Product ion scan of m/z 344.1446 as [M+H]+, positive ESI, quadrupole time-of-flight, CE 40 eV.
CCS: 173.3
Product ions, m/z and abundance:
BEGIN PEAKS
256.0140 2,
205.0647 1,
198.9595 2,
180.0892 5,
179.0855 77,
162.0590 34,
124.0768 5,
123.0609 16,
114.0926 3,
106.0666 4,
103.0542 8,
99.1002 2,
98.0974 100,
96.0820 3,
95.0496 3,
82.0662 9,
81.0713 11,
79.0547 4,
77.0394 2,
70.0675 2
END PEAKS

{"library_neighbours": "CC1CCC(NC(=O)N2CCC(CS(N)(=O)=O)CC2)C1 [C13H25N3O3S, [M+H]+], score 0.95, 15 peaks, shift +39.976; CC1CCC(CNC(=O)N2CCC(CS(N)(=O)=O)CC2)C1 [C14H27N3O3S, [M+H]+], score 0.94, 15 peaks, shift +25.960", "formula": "C15H22FN3O3S", "groups": "sulfonamide, urea, benzene ring, piperidine, aryl fluoride", "smiles": "NS(=O)(=O)CC1CCN(C(=O)NCCc2ccccc2F)CC1"}
